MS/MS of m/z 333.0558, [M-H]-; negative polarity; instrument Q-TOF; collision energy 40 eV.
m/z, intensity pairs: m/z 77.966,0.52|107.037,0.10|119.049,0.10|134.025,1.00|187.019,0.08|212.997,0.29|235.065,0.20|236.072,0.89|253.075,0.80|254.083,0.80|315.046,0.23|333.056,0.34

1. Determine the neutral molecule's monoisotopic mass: 334.0623
2. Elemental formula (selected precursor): C15H13N2O5S-
3. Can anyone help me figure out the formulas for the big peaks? 254.083 C15H12NO3-; 236.072 C15H10NO2-; 134.025 C7H4NO2-
4. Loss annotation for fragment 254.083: HNO2S
5. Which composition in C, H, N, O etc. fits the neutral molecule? C15H14N2O5S
6. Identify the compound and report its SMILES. NS(=O)(=O)c1ccc(O)c(NC(=O)c2ccc3c(c2)CCO3)c1
